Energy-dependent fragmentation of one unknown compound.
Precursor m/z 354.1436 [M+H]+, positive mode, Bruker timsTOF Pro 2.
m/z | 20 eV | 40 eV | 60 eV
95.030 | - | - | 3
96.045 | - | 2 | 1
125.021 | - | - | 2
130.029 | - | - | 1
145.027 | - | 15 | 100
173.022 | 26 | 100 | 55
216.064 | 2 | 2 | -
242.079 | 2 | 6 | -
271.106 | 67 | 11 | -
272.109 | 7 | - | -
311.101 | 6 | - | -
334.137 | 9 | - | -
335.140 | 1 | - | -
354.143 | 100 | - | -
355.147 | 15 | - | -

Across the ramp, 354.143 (C17H19F3N3O2+) is the base peak at the low end and 145.027 (C7H4F3+) at the high end.
Q: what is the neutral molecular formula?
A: C17H18F3N3O2
Q: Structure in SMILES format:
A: C(c1cc(C)no1)N1CCN(C(=O)c2ccccc2C(F)(F)F)CC1
